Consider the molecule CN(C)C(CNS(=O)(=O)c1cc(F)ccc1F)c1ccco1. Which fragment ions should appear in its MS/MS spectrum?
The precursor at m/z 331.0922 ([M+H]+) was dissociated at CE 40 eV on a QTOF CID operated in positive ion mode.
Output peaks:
80.0496;0.745
81.0336;0.651
108.0448;0.351
109.0525;1.000
113.0201;0.342
129.0153;0.045
141.0263;0.158
160.9879;0.026
176.9824;0.256
